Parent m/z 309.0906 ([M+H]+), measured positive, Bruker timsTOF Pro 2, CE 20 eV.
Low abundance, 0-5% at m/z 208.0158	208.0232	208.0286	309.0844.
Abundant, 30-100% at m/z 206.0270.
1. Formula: C14H16N2O4S
2. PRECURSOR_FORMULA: C14H17N2O4S+
3. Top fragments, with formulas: 208.0286 C9H8N2O2S+, 206.0270 C10H8NO2S+
4. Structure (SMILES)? CC(C(=O)O)N(C)C(=O)c1ccc2c(c1)NC(=O)CCS2
